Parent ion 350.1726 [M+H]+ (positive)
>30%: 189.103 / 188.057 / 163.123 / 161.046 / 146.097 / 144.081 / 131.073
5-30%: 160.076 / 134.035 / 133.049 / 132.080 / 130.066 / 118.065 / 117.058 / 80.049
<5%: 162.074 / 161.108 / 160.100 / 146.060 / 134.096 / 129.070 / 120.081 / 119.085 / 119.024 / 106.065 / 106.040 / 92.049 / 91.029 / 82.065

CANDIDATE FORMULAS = C18H19N7O (+0.6 ppm), C12H26F3N3O3S (+1.8 ppm), C10H23N9O3S (+2.5 ppm), C22H23NO3 (-7.1 ppm); 51 CHNOPSFCl formulas within 10 ppm
FORMULA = C18H19N7O
GROUPS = urea, pyridine, piperidine
SMILES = O=C(Nc1cccnc1-n1cncn1)N1CCC(c2ccncc2)CC1
INSTRUMENT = Bruker timsTOF Pro 2
COLLISION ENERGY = 40 eV
CCS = 182.9
